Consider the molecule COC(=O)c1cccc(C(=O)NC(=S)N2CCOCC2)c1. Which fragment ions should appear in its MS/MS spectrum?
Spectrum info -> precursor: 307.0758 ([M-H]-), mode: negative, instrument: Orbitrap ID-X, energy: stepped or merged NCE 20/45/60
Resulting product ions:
41.9980	59	CNO-
57.9751	326	CNS-
86.0605	21	C4H8NO-
121.0288	64	C7H5O2-
178.0501	35	C9H8NO3-
195.0112	101
307.0759	999
